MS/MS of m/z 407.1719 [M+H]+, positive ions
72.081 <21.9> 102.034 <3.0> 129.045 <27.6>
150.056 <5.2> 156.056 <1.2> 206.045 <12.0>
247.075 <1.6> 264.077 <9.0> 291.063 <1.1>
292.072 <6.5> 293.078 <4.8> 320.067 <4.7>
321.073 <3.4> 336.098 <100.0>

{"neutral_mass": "406.1641", "candidate_formulas": "C17H25F3N4O2S (-1.0 ppm), C22H22N4O4 (+1.3 ppm), C15H24F6N4S (+5.0 ppm), C12H25F3N6O4S (+8.9 ppm), C16H27FN4O5S (-9.8 ppm); 145 CHNOPSFCl formulas within 10 ppm", "formula": "C22H22N4O4", "fragments": "336.098 C18H14N3O4+; 320.067 C17H10N3O4+; 292.072 C16H10N3O3+; 264.077 C15H10N3O2+; 206.045 C10H8NO4+; 150.056 C8H8NO2+; 129.045 C8H5N2+; 72.081 C4H10N+", "neutral_losses": "C4H9N (pyrrolidine) to 336.098", "smiles": "c1(NC(=O)c2cnc3ccccc3n2)cc(OC)c(OC)cc1C(=O)N1CCCC1", "instrument": "Bruker timsTOF Pro 2", "collision_energy": "stepped 20/40/60 eV", "ccs": "203.9"}
